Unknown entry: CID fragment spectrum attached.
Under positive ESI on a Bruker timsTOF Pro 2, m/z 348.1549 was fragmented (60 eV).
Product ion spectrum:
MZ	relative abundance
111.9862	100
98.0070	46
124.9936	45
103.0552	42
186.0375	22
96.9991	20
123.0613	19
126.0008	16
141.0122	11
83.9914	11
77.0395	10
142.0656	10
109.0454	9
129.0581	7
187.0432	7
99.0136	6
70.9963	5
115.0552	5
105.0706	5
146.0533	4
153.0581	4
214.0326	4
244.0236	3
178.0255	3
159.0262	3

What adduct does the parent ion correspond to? [M+H]+. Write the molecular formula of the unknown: C18H22FN3OS. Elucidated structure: NCc1nc(C(=O)N(CCc2ccc(F)cc2)C2CCCC2)cs1. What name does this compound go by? 2-(aminomethyl)-N-cyclopentyl-N-[2-(4-fluorophenyl)ethyl]-1,3-thiazole-4-carboxamide.
